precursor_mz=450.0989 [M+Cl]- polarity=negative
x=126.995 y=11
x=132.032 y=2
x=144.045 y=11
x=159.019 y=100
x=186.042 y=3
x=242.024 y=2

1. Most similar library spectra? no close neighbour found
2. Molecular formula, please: C21H22ClN3O4
3. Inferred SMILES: CC(Oc1ccccc1Cl)C(=O)Nc1ccc2onc(CN3CCOCC3)c2c1
4. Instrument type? Orbitrap ID-X
5. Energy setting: 60% (normalized)
